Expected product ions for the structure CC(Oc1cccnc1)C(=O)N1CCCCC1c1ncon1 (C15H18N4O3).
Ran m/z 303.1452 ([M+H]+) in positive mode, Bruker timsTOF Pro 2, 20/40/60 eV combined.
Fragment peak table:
|ProductMz|int|
|:-:|:-:|
|82.0659|15|
|84.0814|19|
|96.0461|100|
|110.0969|11|
|124.0509|11|
|137.0717|6|
|152.0826|14|
|163.0873|11|
|180.1141|9|
|208.1091|5|
|233.1292|4|
|303.1457|98|
CCS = 165.9
